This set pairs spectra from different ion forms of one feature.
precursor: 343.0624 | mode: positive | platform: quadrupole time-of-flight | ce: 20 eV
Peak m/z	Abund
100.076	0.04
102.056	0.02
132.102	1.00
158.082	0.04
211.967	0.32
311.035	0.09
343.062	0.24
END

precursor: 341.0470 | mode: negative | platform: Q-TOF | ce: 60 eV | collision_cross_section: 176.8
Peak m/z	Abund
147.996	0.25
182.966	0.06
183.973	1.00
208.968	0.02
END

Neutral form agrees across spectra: 342.0551 from 343.0624 as [M+H]+; 342.0543 from 341.0470 as [M-H]-.
From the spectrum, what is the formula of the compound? C15H16Cl2N2O3
Fragmentation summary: from the [M-H]- precursor, 183.973 C8H4Cl2N-, 182.966 C8H3Cl2N-, 147.996 C8H3ClN-
Compound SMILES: COCC1CN(C(=O)c2[nH]c3ccc(Cl)cc3c2Cl)CCO1
